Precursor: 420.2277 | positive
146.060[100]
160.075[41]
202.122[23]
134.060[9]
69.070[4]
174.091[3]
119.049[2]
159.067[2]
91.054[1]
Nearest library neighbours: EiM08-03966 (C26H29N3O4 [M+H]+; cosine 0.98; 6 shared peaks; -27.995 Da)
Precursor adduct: [M+H]+
Exact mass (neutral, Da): 419.2209
Molecular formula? C25H29N3O3
MS2 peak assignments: 202.122 C13H16NO+; 160.075 C10H10NO+; 146.060 C9H8NO+; 134.060 C8H8NO+; 69.070 C5H9+
What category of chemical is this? Organic acids and derivatives / Carboxylic acids and derivatives
Annotation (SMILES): COc1ccc2[nH]cc(CCNC(=O)C(CC(C)C)N3Cc4ccccc4C3=O)c2c1
So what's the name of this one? EiM08-27871
Instrument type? Orbitrap ID-X
CE: NCE 60%
